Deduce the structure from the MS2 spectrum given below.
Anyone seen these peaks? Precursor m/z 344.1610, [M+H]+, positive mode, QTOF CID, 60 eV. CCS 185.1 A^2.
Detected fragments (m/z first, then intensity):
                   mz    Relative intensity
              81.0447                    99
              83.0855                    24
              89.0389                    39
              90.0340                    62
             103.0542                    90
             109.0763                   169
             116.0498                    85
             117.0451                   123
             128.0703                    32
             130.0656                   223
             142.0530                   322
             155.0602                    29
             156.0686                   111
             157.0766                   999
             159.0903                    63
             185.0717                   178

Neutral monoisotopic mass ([M+H]+): 344.1610 - 1.0073 = 343.1537 Da
10 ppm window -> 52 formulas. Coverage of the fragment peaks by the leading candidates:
C18H21N3O4 +1.5 ppm, 96%
C19H17N7 -2.4 ppm, 90%
C16H18FN7O -5.7 ppm, 96%
Fragment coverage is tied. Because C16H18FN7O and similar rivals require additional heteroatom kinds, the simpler C18H21N3O4 is chosen (+1.5 ppm; RDBE 10).
Fragment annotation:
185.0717 C11H9N2O+, loss of C7H13NO3
159.0903 C10H11N2+, loss of C8H11NO4
157.0766 C10H9N2+, loss of C8H13NO4
156.0686 C10H8N2+, loss of C8H14NO4
142.0530 C9H6N2+, loss of C9H16NO4
128.0703 C6H10NO2+, loss of C12H12N2O2
Assign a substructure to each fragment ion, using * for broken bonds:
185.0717 *C(=O)c1ccc2nc(C)c(C)nc2c1
159.0903 *c1ccc2nc(C)c(C)nc2c1
157.0766 *c1ccc2nc(C)c(C)nc2c1
156.0686 *c1ccc2nc(C)c(C)nc2c1
Solution: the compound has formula C18H21N3O4 and SMILES COCC1(C(=O)O)CCN(C(=O)c2ccc3nc(C)c(C)nc3c2)C1.
